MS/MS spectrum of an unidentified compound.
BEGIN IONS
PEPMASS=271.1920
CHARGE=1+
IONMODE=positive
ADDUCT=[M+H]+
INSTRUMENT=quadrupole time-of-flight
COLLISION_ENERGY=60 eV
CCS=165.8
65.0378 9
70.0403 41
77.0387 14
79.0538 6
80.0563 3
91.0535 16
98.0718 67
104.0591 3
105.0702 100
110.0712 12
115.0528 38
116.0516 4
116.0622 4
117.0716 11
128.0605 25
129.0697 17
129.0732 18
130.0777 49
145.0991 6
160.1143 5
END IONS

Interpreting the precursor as [M+H]+ gives M = 271.1920 - 1.0073, i.e. 270.1847 Da.
5 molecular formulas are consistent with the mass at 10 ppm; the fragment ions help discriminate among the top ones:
C16H22N4 +1.0 ppm, 89%
C13H23FN4O -3.2 ppm, 81%
C15H27ClN2 -5.7 ppm, 3%
C15H26O4 +6.0 ppm, 30%
Fragment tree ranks C16H22N4 first (+1.0 ppm, RDBE 8).
Assigned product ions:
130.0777 C10H10+, loss of C6H13N4
129.0697 C10H9+, loss of C6H14N4
128.0605 C10H8+, loss of C6H15N4
115.0528 C9H7+, loss of C7H16N4
105.0702 C8H9+, loss of C8H14N4
98.0718 C4H8N3+, loss of C12H15N
91.0535 C7H7+, loss of C9H16N4; benzyl/tropylium
77.0387 C6H5+, loss of C10H18N4; phenyl
70.0403 C2H4N3+, loss of C14H19N
Rough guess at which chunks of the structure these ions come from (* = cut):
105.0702 *Cc1ccc(C)cc1*
98.0718 *c1nncn1CC
91.0535 *c1ccc(C)cc1*
70.0403 *c1nncn1*
Conclusion: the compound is CCn1cnnc1CNC1c2cc(C)ccc2CC1C, formula C16H22N4.
Spatial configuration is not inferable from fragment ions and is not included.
